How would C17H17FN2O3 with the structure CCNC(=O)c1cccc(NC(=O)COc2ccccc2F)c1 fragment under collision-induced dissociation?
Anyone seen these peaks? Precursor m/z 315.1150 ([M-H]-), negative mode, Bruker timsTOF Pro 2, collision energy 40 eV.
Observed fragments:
111.026:999[C6H4FO-] 148.040:153[C8H6NO2-]
257.110:75[C15H14FN2O-] 164.072:73
186.073:61 168.082:39
91.020:34 237.104:26
93.035:21
CCS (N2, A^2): 179.8
